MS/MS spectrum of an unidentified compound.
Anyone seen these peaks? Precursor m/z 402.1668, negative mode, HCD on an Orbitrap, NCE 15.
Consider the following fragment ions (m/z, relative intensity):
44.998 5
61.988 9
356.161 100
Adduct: [M+HCOO]-
Formula: C19H23N3O4
Smiles: COc1ccccc1-c1nn(C)cc1C(=O)NC1CCC(C(=O)O)CC1
